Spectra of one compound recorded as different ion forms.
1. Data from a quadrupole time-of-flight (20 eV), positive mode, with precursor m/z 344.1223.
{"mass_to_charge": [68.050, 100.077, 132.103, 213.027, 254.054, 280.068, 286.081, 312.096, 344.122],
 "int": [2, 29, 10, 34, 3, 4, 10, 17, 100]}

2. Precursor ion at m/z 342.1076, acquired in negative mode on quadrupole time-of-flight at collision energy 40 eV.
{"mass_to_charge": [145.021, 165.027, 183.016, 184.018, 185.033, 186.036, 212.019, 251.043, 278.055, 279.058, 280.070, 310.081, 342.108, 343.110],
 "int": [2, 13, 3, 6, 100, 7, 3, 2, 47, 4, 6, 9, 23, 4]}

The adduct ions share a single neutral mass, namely 343.1150 from 344.1223 as [M+H]+, 343.1149 from 342.1076 as [M-H]-.
Q: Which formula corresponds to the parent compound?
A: C15H16F3N3O3
Q: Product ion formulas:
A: from the [M-H]- precursor, 310.081 C14H11F3N3O2-, 280.070 C13H9F3N3O-, 278.055 C13H7F3N3O-, 185.033 C8H4F3N2-, 165.027 C8H3F2N2-
Q: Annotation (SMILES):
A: COC1CN(C(=O)c2n[nH]c3ccc(C(F)(F)F)cc23)CC1OC
Q: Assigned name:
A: 3-[(3R,4S)-3,4-dimethoxypyrrolidine-1-carbonyl]-5-(trifluoromethyl)-1H-indazole
